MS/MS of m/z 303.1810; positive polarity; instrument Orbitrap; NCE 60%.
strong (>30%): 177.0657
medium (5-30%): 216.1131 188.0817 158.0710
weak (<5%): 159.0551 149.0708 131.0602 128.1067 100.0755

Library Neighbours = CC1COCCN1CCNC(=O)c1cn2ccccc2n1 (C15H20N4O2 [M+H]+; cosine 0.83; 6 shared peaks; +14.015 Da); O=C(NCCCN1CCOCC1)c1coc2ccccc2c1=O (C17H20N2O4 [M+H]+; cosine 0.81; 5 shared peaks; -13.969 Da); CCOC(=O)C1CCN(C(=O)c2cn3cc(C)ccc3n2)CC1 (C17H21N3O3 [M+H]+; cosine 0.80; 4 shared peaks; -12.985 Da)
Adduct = [M+H]+
Neutral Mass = 302.1743
Candidate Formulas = C16H22N4O2 (-1.8 ppm), C11H22F4N4O (+2.5 ppm), C15H26O6 (+2.6 ppm), C9H19FN10O (+3.3 ppm); 10 CHNOPSFCl formulas within 5 ppm
Formula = C16H22N4O2
Groups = amide; tertiary amine; pyridine; morpholine; imidazole
Smiles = Cc1ccn2cc(C(=O)NCCCN3CCOCC3)nc2c1
